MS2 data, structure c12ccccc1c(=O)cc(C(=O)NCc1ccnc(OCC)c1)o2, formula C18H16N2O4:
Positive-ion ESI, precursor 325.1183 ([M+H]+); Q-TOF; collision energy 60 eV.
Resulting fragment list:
77.0391 380 C6H5+
78.0346 85 C5H4N+
80.0501 924 C5H6N+
89.0391 999
91.0422 78 C6H5N+
91.0546 370
101.0391 288 C8H5+
105.0337 72 C7H5O+
105.0453 73 C6H5N2+
108.0450 75 C6H6NO+
109.0523 116 C6H7NO+
121.0287 136
123.0558 77 C6H7N2O+
133.0399 182 C7H5N2O+
147.0446 588 C9H7O2+
151.0509 186 C7H7N2O2+
Collision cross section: 184.6
